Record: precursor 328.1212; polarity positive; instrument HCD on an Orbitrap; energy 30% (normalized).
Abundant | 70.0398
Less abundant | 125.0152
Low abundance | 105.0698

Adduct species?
[M+H]+
Neutral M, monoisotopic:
327.1138
Determine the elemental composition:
C18H18ClN3O
Main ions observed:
125.0152 C7H6Cl+, 70.0398 C2H4N3+
Structurally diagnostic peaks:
125.0152 = chlorobenzyl
What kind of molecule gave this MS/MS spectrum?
Linear 1,3-diarylpropanoids
Exam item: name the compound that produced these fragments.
Brassinazole
Structure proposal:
C(c1ccc(Cl)cc1)C(n1cncn1)C(C)(O)c1ccccc1
